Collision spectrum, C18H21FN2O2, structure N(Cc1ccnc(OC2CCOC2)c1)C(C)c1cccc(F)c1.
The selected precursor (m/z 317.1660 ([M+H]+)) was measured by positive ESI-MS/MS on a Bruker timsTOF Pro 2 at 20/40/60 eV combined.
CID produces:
317.166 18 C18H22FN2O2+
247.125 13 C14H16FN2O+
195.114 27 C10H15N2O2+
165.102 3 C9H13N2O+
125.071 41 C6H9N2O+
123.061 100 C8H8F+
109.076 3 C6H9N2+
108.045 8 C6H6NO+
103.054 61 C8H7+
96.044 7 C5H6NO+
80.050 10 C5H6N+
78.034 3 C5H4N+
77.039 20 C6H5+
Ion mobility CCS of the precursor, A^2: 184.9
